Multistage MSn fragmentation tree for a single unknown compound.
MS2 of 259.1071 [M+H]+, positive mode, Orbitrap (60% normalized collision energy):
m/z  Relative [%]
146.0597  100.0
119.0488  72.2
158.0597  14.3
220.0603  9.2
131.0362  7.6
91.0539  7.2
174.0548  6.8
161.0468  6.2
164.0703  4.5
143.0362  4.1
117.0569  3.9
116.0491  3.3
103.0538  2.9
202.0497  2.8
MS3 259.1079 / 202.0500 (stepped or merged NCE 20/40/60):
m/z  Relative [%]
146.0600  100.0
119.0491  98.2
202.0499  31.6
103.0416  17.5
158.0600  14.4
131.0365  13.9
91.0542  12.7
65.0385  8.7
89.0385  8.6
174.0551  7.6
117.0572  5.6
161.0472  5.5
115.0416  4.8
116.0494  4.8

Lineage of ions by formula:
C14H15N2O3+, minus C3H7N gives C11H8NO3+
What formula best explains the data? C14H14N2O3. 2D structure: COc1ccc2[nH]c(=O)c(C(=O)NC3CC3)cc2c1.
